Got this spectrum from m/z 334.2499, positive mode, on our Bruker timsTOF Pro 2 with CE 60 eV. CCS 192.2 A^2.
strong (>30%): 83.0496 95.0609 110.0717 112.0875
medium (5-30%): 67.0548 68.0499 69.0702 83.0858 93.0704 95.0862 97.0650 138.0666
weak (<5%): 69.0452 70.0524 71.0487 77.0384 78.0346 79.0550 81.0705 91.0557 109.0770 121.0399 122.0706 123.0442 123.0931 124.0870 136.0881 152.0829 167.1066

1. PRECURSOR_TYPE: [M+H]+
2. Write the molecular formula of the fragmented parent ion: C19H32N3O2+
3. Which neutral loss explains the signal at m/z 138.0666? C13H24O
4. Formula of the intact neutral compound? C19H31N3O2
5. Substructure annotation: amide; pyrazole
6. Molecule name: N-(1-cyclohexyl-3,5-dimethyl-1H-pyrazol-4-yl)-2-(oxan-4-yl)propanamide
7. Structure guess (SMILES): Cc1nn(C2CCCCC2)c(C)c1NC(=O)C(C)C1CCOCC1
